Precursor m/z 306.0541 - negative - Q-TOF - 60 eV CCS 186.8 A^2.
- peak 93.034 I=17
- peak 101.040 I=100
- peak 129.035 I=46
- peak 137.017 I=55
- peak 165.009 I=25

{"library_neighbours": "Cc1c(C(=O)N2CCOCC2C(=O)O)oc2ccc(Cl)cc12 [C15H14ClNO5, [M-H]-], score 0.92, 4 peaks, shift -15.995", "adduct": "[M-H]-", "neutral_mass": "307.0611", "candidate_formulas": "C15H14ClNO4 (+0.8 ppm), C8H10F5N3O4 (+7.3 ppm), C9H19Cl2NO6 (+7.9 ppm), C16H12F3NS (-9.4 ppm); 62 CHNOPSFCl formulas within 10 ppm", "formula": "C15H14ClNO4", "precursor_ion": "C15H13ClNO4-", "fragments": "137.017 C8H6Cl-, 129.035 C9H5O-, 101.040 C8H5-", "smiles": "Cc1c(C(=O)N2CCC(C(=O)O)C2)oc2ccc(Cl)cc12"}
